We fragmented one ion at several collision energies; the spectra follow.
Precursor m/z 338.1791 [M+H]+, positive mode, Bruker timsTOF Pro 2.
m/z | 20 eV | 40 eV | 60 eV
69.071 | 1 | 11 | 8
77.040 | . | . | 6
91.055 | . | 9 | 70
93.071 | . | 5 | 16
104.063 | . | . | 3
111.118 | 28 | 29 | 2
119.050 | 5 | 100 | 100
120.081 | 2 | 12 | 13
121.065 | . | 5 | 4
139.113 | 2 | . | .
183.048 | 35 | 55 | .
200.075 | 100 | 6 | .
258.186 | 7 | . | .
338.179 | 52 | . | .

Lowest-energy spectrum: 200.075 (C9H14NO2S+) on top. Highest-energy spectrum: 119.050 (C8H7O+) on top.
fragments: 200.075 C9H14NO2S+; 183.048 C9H11O2S+; 120.081 C8H10N+; 119.050 C8H7O+; 111.118 C8H15+; 93.071 C7H9+; 91.055 C7H7+; 69.071 C5H9+
formula: C18H27NO3S
smiles: CCC1CCC(C(=O)NCc2ccccc2CS(C)(=O)=O)CC1
